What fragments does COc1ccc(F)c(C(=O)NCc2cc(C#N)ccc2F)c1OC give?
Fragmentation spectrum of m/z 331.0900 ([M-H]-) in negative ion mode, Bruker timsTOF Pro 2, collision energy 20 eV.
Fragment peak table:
strong (>30%): 95.0309 127.0294 155.0247 296.0614 311.0852
medium (5-30%): 102.0330 123.0230 125.0391 155.0507 261.0293 261.0356 261.0544 262.0357 264.0342 277.0577 277.0666 279.0602 281.0382 291.0798
